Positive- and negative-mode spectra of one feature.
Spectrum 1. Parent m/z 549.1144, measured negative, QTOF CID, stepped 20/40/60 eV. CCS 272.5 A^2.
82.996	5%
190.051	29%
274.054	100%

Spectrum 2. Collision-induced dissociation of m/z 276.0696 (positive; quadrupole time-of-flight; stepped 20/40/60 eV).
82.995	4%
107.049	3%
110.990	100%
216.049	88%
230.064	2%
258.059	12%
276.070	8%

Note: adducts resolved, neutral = 275.0608 from 549.1144 as [2M-H]-, 275.0623 from 276.0696 as [M+H]+.
FORMULA	C14H13NO3S
FRAGMENTS	from the [2M-H]- precursor, 274.054 C14H12NO3S-; 190.051 C10H8NO3-; 82.996 C4H3S-
NAME	3-[4-(thiophene-2-amido)phenyl]propanoic acid
SMILES	c1cc(NC(=O)c2cccs2)ccc1CCC(=O)O
